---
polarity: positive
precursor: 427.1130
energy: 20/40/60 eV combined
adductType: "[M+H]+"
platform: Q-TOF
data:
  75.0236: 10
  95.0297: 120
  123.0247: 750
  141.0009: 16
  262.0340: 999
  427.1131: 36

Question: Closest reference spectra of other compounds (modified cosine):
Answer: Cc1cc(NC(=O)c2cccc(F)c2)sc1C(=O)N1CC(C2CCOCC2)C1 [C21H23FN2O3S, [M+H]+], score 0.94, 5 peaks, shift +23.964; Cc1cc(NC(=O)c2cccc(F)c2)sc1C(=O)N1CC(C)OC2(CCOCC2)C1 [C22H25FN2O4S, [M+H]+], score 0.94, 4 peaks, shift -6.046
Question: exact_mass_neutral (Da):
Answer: 426.1050
Question: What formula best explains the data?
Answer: C22H19FN2O4S
Question: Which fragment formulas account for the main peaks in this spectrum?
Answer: 262.0340 C13H9FNO2S+, 123.0247 C7H4FO+, 95.0297 C6H4F+
Question: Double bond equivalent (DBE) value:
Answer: 14
Question: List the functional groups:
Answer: amide; phenol; benzene ring; thiophene; aryl fluoride
Question: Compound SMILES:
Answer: O1CCN(C(=O)c2sc(NC(=O)c3cccc(F)c3)cc2C)Cc2ccc(O)cc21
